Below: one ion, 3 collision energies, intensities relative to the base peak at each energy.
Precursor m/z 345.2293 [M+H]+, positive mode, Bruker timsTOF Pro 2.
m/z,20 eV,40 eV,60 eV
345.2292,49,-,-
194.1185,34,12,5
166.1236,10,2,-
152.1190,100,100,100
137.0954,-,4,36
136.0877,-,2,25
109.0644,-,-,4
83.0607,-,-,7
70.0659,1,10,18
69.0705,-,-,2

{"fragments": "194.1185 C11H16NO2+; 166.1236 C10H16NO+; 152.1190 C8H14N3+; 137.0954 C9H13O+; 136.0877 C7H10N3+; 70.0659 C4H8N+", "formula": "C19H28N4O2", "smiles": "Cc1cc(NC(=O)C2CCCN2C(=O)C2CCCC2)nc(C(C)C)n1"}
